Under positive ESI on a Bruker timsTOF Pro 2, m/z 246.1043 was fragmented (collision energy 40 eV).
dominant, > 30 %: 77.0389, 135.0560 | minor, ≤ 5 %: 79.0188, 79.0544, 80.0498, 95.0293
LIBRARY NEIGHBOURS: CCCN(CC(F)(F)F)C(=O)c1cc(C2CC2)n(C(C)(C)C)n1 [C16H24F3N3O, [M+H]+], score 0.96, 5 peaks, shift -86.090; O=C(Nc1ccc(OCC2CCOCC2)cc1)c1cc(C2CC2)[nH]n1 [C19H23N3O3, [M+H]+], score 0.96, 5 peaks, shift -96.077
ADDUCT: [M+H]+
FORMULA: C13H12FN3O
FRAGMENTS: 135.0560 C7H7N2O+, 77.0389 C6H5+
SMILES: O=C(Nc1cccc(F)c1)c1cc(C2CC2)[nH]n1
NAME: 5-cyclopropyl-N-(3-fluorophenyl)-1H-pyrazole-3-carboxamide
